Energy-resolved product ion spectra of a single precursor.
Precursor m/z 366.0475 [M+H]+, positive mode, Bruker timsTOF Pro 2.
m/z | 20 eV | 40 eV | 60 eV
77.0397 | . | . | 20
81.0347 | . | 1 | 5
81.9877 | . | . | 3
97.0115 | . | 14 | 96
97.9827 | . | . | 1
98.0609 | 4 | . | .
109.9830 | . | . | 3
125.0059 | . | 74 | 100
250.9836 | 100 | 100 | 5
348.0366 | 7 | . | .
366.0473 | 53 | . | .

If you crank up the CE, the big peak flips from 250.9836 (C11H7O3S2+) to 125.0059 (C6H5OS+).
- Which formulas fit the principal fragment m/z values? 250.9836 C11H7O3S2+; 125.0059 C6H5OS+; 97.0115 C5H5S+; 77.0397 C6H5+
- Which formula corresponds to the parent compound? C16H15NO5S2
- What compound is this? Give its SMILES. O=C(O)C1CCN(C(=O)c2ccc(S(=O)(=O)c3ccccc3)s2)C1
